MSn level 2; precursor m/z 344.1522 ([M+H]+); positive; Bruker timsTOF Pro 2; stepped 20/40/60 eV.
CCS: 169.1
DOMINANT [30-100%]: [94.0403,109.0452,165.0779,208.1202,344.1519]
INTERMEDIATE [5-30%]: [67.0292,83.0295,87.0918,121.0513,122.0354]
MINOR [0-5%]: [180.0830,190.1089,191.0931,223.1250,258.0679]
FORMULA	C17H18FN5O2
GROUPS	amide, aniline nitrogen, benzene ring, piperazine, aryl fluoride
SMILES	Nc1nccnc1C(=O)N1CCN(C(=O)Cc2ccc(F)cc2)CC1
